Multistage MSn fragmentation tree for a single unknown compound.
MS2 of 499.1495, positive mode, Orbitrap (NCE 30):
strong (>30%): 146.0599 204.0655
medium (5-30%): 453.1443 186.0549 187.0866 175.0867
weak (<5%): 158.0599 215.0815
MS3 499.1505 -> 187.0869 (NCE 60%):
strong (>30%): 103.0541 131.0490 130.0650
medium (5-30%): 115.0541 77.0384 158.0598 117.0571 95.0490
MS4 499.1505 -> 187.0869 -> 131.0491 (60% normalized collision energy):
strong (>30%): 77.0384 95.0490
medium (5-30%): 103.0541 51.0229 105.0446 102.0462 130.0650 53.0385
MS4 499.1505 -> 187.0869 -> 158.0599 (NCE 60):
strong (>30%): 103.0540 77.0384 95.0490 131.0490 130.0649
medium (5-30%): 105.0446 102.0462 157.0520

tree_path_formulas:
C28H23N2O7+ -(C17H12O6)-> C11H11N2O+ -(C2H4N2)-> C9H7O+
C28H23N2O7+ -(C17H12O6)-> C11H11N2O+ -(CH3N)-> C10H8NO+
Adduct	[M+H]+
Formula	C28H22N2O7
Smiles	O=C(COc1ccc2c(-c3ccccc3)cc(=O)oc2c1)NC(Cc1c[nH]c2ccc(O)cc12)C(=O)O
Name	EiM07-29406
